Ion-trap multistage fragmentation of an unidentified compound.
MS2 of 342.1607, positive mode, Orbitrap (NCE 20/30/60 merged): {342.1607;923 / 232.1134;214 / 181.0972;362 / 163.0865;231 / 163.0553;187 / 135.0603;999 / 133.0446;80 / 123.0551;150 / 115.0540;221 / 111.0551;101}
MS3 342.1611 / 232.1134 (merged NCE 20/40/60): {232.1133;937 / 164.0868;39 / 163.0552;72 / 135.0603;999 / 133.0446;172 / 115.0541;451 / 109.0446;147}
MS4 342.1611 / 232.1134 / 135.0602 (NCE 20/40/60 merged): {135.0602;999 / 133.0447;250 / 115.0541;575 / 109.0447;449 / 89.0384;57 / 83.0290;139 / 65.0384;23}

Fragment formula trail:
C19H21FN3O2+, minus C5H6N2O gives C14H15FNO+, minus C5H7NO gives C9H8F+
- The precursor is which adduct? [M+H]+
- What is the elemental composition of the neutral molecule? C19H20FN3O2
- Assigned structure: Cc1ccc(=O)n(CC2CN(C(=O)C3(c4ccc(F)cc4)CC3)C2)n1
